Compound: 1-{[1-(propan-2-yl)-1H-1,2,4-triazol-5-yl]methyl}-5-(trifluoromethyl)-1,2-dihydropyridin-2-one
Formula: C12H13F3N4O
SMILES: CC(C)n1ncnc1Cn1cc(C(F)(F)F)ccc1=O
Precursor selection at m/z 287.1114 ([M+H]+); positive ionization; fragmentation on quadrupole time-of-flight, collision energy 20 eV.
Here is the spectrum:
245.065 100 C9H8F3N4O+
287.112 26 C12H14F3N4O+
164.032 10 C6H5F3NO+
124.087 8 C6H10N3+
225.059 3 C9H7F2N4O+
82.040 2 C3H4N3+
